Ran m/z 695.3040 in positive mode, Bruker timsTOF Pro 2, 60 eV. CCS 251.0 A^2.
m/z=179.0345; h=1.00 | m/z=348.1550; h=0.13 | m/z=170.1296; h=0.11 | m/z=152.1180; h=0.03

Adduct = [2M+H]+
Formula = C17H21N3O5
Precursor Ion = C34H43N6O10+
Fragments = 348.1550 C17H22N3O5+, 179.0345 C9H7O4+, 170.1296 C8H16N3O+, 152.1180 C8H14N3+
Smiles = O=C(O)COc1ccc(C(=O)N2CCCC(N3CCNC3=O)C2)cc1
